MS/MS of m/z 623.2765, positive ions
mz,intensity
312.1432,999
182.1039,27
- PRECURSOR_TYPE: [2M+H]+
- Neutral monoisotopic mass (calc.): 311.1344
- What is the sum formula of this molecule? C13H20F3NO4
- Instrument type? Bruker timsTOF Pro 2
- Energy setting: 20 eV
- CCS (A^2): 220.2
